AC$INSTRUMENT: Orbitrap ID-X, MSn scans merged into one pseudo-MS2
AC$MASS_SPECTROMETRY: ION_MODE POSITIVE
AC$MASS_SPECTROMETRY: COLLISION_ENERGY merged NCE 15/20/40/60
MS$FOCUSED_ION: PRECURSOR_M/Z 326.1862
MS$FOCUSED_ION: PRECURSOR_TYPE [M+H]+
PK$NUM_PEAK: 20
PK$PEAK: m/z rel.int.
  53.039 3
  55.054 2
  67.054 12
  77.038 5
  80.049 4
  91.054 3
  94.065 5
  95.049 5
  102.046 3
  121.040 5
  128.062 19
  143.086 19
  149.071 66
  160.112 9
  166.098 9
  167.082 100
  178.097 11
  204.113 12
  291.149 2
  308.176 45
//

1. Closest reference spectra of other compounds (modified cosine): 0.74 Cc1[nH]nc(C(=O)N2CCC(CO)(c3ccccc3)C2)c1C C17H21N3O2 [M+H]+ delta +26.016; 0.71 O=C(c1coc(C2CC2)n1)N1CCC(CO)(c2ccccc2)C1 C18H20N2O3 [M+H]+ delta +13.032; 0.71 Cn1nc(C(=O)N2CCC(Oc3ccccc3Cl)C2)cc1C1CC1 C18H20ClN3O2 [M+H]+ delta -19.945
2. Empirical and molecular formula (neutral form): C19H23N3O2
3. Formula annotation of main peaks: 308.176 C19H22N3O+, 204.113 C11H14N3O+, 178.097 C9H12N3O+, 166.098 C8H12N3O+, 149.071 C8H9N2O+, 143.086 C11H11+, 128.062 C10H8+, 67.054 C5H7+
4. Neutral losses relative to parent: H2O (water) to 308.176
5. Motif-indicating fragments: 77.038 = phenyl
6. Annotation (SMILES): O=C(NCC1(C(O)c2ccccc2)CC1)c1n[nH]c2c1CCCC2
